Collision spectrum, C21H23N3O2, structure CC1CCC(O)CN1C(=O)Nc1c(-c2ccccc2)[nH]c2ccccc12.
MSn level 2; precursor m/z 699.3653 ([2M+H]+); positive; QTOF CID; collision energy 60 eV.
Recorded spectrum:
    m/z 74.0250: 9
    m/z 98.0976: 39
    m/z 116.1071: 100
    m/z 209.1059: 30
    m/z 350.1876: 4
CCS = 246.6
